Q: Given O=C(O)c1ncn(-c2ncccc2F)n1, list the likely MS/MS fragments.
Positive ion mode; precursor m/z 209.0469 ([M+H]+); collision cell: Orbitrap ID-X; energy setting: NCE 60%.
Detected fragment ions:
209.0470; 0.069 <C8H6FN4O2+> | 163.0415; 0.076 <C7H4FN4+> | 123.0352; 0.026 | 114.0349; 1.000 | 111.0352; 0.281 | 108.0243; 0.026 | 96.0243; 0.292 <C5H3FN+> | 86.0399; 0.028 | 84.0243; 0.063 | 82.0286; 0.439 | 76.0181; 0.183 <C5H2N+>
